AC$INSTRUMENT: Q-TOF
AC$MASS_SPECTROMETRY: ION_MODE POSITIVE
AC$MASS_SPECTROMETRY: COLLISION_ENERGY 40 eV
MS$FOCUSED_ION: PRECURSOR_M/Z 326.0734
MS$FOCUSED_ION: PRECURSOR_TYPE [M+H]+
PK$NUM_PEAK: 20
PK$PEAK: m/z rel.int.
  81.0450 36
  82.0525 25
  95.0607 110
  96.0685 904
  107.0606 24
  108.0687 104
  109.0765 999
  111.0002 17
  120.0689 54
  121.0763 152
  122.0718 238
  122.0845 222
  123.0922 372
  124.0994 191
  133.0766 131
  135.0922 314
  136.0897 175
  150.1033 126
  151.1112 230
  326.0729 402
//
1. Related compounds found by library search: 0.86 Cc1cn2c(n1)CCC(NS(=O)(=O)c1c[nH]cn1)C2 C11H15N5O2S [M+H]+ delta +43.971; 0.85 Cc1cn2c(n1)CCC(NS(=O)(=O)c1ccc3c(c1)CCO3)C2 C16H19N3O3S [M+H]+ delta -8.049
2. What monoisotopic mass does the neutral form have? 325.0652
3. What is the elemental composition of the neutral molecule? C14H16ClN3O2S
4. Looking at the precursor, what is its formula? C14H17ClN3O2S+
5. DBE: 8
6. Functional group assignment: sulfonamide; benzene ring; imidazole; aryl chloride
7. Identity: 2-chloro-N-{2-methyl-5H,6H,7H,8H-imidazo[1,2-a]pyridin-6-yl}benzene-1-sulfonamide
8. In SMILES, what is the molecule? Cc1cn2c(n1)CCC(NS(=O)(=O)c1ccccc1Cl)C2
